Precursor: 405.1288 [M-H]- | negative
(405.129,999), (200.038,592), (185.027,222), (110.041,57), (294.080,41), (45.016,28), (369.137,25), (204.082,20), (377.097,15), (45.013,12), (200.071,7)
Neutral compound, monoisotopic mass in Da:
406.1363
Neutral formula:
C20H23FN2O4S
Substructure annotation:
amide, sulfonamide, benzene ring, piperidine, aryl fluoride
SMILES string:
CCOc1cccc(S(=O)(=O)N2CCC(C(=O)Nc3ccc(F)cc3)CC2)c1
Which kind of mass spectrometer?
Orbitrap ID-X
CE:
NCE 20
